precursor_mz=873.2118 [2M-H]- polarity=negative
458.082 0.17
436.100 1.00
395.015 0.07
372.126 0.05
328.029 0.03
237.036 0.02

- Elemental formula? C19H23N3O5S2
- Instrument: Bruker timsTOF Pro 2
- Collision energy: stepped 20/40/60 eV
